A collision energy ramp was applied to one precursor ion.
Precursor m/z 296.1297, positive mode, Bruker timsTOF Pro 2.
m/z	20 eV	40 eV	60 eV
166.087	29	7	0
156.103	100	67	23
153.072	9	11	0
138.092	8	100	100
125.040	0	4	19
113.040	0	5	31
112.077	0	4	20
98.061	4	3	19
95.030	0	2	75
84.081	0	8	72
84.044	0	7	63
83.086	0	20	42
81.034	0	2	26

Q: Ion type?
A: [M+H]+
Q: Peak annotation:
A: 156.103 C8H14NO2+, 153.072 C9H10FO+, 113.040 C6H6FO+, 112.077 C6H10NO+, 98.061 C5H8NO+, 95.030 C6H4F+, 84.081 C5H10N+, 84.044 C4H6NO+
Q: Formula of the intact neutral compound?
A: C15H18FNO4
Q: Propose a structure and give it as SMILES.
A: CC(C)(Oc1ccc(F)cc1)C(=O)NC1CC(C(=O)O)C1
